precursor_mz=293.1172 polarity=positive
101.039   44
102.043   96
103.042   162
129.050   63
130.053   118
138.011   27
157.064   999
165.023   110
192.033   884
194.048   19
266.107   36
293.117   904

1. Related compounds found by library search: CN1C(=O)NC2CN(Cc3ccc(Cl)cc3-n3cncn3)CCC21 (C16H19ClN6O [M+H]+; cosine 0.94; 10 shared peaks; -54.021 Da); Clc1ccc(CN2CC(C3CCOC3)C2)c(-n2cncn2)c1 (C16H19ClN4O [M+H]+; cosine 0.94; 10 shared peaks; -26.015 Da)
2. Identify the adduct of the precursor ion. [M+H]+
3. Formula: C14H17ClN4O
4. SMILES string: CCOC1CN(Cc2ccc(Cl)cc2-n2cncn2)C1
5. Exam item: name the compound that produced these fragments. 1-{5-chloro-2-[(3-ethoxyazetidin-1-yl)methyl]phenyl}-1H-1,2,4-triazole
6. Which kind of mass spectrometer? Bruker timsTOF Pro 2
7. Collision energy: 20/40/60 eV combined
8. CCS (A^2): 167.9
